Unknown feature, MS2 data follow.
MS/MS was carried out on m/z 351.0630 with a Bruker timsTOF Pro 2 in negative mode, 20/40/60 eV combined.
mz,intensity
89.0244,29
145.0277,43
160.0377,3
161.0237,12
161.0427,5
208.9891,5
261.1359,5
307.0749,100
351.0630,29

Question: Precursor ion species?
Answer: [M-H]-
Question: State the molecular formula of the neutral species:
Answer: C13H15F3N2O4S
Question: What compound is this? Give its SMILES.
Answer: O=C(O)CN1CCN(S(=O)(=O)c2ccc(C(F)(F)F)cc2)CC1
